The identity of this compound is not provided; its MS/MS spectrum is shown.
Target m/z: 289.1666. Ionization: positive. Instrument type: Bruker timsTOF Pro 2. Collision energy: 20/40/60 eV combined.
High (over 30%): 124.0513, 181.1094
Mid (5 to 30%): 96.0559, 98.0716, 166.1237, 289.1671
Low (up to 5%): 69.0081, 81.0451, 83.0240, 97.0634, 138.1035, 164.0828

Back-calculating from [M+H]+, 289.1666 - 1.0073 yields a neutral mass of 288.1593 Da.
Mass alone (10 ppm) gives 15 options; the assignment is C15H20N4O2, error +2.4 ppm, RDBE 8.
Major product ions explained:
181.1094 C8H13N4O+, loss of C7H8O
166.1237 C10H16NO+, loss of C5H5N3O
124.0513 C5H6N3O+, loss of C10H15NO
98.0716 C4H8N3+, loss of C11H13NO2
96.0559 C4H6N3+, loss of C11H15NO2
Correct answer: Cc1ccccc1OC(C)CNC(=O)Nc1ccn(C)n1 with formula C15H20N4O2
